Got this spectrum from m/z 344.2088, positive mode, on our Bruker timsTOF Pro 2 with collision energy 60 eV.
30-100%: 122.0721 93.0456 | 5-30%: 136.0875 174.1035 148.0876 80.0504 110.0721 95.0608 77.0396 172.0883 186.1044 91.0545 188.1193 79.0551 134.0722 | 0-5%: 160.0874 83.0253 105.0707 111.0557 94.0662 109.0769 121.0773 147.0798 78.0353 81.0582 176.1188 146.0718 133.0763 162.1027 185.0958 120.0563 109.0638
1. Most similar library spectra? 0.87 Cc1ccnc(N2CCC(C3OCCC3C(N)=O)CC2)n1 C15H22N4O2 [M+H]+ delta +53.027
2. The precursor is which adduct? [M+H]+
3. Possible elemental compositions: C18H25N5O2 (+2.0 ppm), C14H30FNO7 (+2.6 ppm), C17H29NO6 (+5.9 ppm), C13H31FN3O4P (-6.1 ppm); 29 CHNOPSFCl formulas within 10 ppm
4. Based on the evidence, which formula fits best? C18H25N5O2
5. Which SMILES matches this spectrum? Cc1ccnc(N2CCC(C3OCCCC3c3nc(C)no3)CC2)n1
